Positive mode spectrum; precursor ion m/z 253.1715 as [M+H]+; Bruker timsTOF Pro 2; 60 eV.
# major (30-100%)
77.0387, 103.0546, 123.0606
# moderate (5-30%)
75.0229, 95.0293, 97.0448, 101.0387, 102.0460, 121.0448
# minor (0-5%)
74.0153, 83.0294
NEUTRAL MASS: 252.1638
CANDIDATE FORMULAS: C14H21FN2O (+1.7 ppm), C17H20N2 (+6.2 ppm), C14H24N2S (-7.1 ppm); 9 CHNOPSFCl formulas within 10 ppm
FORMULA: C14H21FN2O
FRAGMENTS: 123.0606 C8H8F+; 103.0546 C8H7+; 101.0387 C8H5+; 97.0448 C6H6F+; 77.0387 C6H5+
RDBE: 5
SMILES: C(NC(C(N)=O)C(C)(C)C)c1cc(F)ccc1C
